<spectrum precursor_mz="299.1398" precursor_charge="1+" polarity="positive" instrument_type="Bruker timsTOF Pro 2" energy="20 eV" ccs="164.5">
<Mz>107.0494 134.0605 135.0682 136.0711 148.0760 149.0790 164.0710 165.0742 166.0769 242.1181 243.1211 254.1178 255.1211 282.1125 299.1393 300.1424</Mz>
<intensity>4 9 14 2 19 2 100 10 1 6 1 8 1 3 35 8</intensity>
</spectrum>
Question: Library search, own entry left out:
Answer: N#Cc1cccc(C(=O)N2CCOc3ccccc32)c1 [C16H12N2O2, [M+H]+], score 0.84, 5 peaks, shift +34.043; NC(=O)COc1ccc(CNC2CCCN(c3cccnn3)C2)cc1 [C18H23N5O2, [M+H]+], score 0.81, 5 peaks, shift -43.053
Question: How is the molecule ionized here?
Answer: [M+H]+
Question: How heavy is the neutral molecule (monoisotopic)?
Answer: 298.1317
Question: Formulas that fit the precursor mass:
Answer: C10H24ClN4O2P (-0.1 ppm), C17H18N2O3 (+2.6 ppm), C13H22F3O2P (+5.3 ppm), C13H24ClFO4 (-7.4 ppm), C10H23FN4OS2 (+9.4 ppm); 33 CHNOPSFCl formulas within 10 ppm
Question: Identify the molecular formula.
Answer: C17H18N2O3
Question: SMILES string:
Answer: NC(=O)COc1cccc(CN2CCOc3ccccc32)c1
Question: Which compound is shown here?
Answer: 2-{3-[(3,4-dihydro-2H-1,4-benzoxazin-4-yl)methyl]phenoxy}acetamide
